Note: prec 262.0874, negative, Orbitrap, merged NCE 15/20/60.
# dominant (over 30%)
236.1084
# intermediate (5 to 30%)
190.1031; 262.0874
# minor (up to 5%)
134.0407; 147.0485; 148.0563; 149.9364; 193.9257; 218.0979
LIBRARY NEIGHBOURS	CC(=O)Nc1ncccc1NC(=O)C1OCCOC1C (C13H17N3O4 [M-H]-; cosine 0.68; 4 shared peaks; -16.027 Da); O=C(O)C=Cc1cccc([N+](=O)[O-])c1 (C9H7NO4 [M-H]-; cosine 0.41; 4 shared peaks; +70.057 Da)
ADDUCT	[M-H]-
CANDIDATE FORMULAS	C12H16F3NS (-3.3 ppm), C12H14ClN5 (+3.4 ppm), C14H14FNO3 (-4.2 ppm); 11 CHNOPSFCl formulas within 5 ppm
FORMULA	C14H14FNO3
FRAGMENTS	190.1031 C12H13FN-, 134.0407 C8H5FN-
RDBE	8
GROUPS	carboxylic acid; lactam; benzene ring; aryl fluoride
SMILES	CC(C)CN1C(=O)C(=CC(=O)O)c2cccc(F)c21
